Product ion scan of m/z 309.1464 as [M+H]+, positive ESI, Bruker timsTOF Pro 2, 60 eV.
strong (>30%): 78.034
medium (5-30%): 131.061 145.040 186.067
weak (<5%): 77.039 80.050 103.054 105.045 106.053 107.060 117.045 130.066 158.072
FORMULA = C16H16N6O
NAME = N-[1-(1H-imidazol-2-yl)cyclopropyl]-5-methyl-1-(pyridin-2-yl)-1H-pyrazole-4-carboxamide
SMILES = Cc1c(C(=O)NC2(c3ncc[nH]3)CC2)cnn1-c1ccccn1
